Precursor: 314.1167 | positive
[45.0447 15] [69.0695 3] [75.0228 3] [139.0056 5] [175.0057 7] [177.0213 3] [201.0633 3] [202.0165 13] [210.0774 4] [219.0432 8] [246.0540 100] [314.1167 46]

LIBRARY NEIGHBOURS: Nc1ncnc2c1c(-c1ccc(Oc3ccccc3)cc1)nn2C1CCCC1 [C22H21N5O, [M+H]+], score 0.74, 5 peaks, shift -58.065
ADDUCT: [M+H]+
CANDIDATE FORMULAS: C16H16ClN5 (0.0 ppm), C11H13F2N7O2 (-1.5 ppm), C14H15N7S (-4.9 ppm); 21 CHNOPSFCl formulas within 5 ppm
FORMULA: C16H16ClN5
FRAGMENTS: 246.0540 C11H9ClN5+, 210.0774 C11H8N5+, 69.0695 C5H9+
GROUPS: benzene ring; pyrazole; pyrimidine; aryl chloride
SMILES: Clc1ccccc1-n1ncc2c(NC3CCCC3)ncnc21
INSTRUMENT: Orbitrap ID-X, MSn scans merged into one pseudo-MS2
COLLISION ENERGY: stepped or merged NCE 20/40/45/60
